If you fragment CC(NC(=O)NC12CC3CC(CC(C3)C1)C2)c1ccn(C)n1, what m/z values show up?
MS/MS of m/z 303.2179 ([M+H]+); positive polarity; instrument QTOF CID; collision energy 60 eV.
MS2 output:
strong (>30%): 109.077 [C6H9N2+]
medium (5-30%): 82.066 83.062 [C4H7N2+] 93.070 [C7H9+] 135.118 [C10H15+]
weak (<5%): 77.039 79.055 [C6H7+] 107.086 [C8H11+]
Collision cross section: 176.4
